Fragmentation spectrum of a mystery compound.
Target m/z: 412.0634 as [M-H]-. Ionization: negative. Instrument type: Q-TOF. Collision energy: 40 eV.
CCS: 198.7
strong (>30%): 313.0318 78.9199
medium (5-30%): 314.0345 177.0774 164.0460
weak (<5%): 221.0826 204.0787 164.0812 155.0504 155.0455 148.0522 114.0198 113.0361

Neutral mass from [M-H]-: 412.0634 + 1.0073 = 413.0707 Da.
Allowing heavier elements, C15H20BrN5O4 fits at +2.0 ppm (RDBE 8).
Annotated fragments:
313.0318 C11H14BrN4O2-, loss of C4H5NO2
155.0455 C6H7N2O3-, loss of C9H12BrN3O
113.0361 C4H5N2O2-, loss of C11H14BrN3O2
78.9199 Br-, loss of C15H19N5O4; bromide
Pieces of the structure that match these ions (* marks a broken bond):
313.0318 *NCC(=O)Nc1cnc(N2CCOCC2)c(Br)c1
155.0455 *C(=O)CNC(=O)CNC(C)=O
113.0361 *NC(=O)CNC(C)=O
Answer: C15H20BrN5O4, CC(=O)NCC(=O)NCC(=O)Nc1cnc(N2CCOCC2)c(Br)c1
